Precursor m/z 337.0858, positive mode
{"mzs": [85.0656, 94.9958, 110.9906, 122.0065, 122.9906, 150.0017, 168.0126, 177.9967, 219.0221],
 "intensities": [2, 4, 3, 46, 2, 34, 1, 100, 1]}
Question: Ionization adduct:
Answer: [M+H]+
Question: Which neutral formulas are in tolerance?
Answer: C15H16N2O5S (+1.6 ppm), C16H12N6OS (-2.4 ppm), C10H23Cl2N2O4P (+3.8 ppm), C15H16F4O2S (-6.5 ppm), C7H19Cl2FN8S (-8.7 ppm); 102 CHNOPSFCl formulas within 10 ppm
Question: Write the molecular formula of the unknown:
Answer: C15H16N2O5S
Question: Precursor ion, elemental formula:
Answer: C15H17N2O5S+
Question: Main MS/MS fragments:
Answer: 177.9967 C8H4NO2S+, 150.0017 C7H4NOS+, 122.0065 C6H4NS+
Question: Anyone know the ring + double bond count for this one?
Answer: 9
Question: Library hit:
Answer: 2-[N-(oxan-4-yl)-1-[5-(thiophen-2-yl)-1,3-oxazol-4-yl]formamido]acetic acid
Question: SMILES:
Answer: O=C(O)CN(C(=O)c1ncoc1-c1cccs1)C1CCOCC1
Question: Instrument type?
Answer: Bruker timsTOF Pro 2
Question: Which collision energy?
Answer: 40 eV
Question: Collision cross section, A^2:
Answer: 170.0
